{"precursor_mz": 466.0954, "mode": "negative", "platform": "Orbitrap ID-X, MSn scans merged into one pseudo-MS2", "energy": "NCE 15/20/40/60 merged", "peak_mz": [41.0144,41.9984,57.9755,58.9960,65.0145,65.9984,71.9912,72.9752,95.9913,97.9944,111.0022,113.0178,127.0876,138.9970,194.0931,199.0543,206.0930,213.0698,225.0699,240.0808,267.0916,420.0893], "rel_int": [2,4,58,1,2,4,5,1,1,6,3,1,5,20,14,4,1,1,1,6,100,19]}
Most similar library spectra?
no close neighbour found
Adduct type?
[M+HCOO]-
Candidate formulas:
C20H17F2NO7 (-0.3 ppm), C18H20ClN5O3S (-0.8 ppm), C15H20FN3O8S (+4.0 ppm), C15H18ClF6N3O2 (-4.7 ppm); 107 CHNOPSFCl formulas within 5 ppm
Formula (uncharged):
C18H20ClN5O3S
Annotate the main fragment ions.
420.0893 C18H19ClN5O3S-; 267.0916 C11H15N4O2S-; 240.0808 C10H14N3O2S-; 138.9970 C5H3N2OS-; 97.9944 C3H2N2S-
Structure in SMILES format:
NC(=O)C1CCN(C(=O)Cc2csc(NC(=O)Nc3ccc(Cl)cc3)n2)CC1
Name:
1-[2-(2-{[(4-CHLOROPHENYL)CARBAMOYL]AMINO}-1,3-THIAZOL-4-YL)ACETYL]PIPERIDINE-4-CARBOXAMIDE
